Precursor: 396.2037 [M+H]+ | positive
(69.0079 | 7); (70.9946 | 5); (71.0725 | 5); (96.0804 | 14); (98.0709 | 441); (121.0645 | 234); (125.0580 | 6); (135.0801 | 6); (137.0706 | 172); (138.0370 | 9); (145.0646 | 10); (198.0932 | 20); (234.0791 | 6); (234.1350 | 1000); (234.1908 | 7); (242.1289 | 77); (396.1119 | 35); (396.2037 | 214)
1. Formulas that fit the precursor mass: C14H31ClN7O2P (-0.3 ppm), C21H25N5O3 (+1.7 ppm), C13H30ClN9OS (-4.6 ppm); 31 CHNOPSFCl formulas within 5 ppm
2. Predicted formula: C21H25N5O3
3. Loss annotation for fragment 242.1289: C7H10N2O2
4. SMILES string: CCCc1cc(=O)nc(-n2nc(C)cc2NC(=O)CCc2ccc(OC)cc2)[nH]1
5. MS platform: Orbitrap ID-X
6. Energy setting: merged NCE 20/30/60
